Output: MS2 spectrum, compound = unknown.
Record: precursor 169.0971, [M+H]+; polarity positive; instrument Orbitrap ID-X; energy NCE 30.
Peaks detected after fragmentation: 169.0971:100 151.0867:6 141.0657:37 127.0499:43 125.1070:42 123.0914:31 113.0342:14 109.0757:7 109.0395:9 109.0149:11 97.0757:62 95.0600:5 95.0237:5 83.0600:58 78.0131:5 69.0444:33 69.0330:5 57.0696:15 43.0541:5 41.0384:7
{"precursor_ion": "C8H13N2O2+", "formula": "C8H12N2O2", "rdbe": "4", "smiles": "c1(C(=O)O)c(C)nn(CC)c1C"}
